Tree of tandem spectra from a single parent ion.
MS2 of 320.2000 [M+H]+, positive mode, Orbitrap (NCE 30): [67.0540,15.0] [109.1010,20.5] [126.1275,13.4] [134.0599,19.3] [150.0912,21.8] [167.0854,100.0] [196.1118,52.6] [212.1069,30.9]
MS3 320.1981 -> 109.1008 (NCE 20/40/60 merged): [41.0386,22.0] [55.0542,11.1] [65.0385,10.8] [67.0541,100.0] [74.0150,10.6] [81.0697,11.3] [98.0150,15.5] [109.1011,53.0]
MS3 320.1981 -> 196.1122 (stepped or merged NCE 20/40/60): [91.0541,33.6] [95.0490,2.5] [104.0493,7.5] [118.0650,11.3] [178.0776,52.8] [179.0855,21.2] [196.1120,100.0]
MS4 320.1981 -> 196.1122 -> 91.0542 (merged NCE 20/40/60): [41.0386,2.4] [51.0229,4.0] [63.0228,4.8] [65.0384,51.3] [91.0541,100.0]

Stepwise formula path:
C22H26NO+ -(C14H13NO)-> C8H13+
C22H26NO+ -(C8H12O)-> C14H14N+ -(C7H7N)-> C7H7+
FORMULA: C22H25NO
NAME: N-[2-(1-cyclohexen-1-yl)ethyl]-2,2-diphenylacetamide
SMILES: O=C(NCCC1=CCCCC1)C(c1ccccc1)c1ccccc1
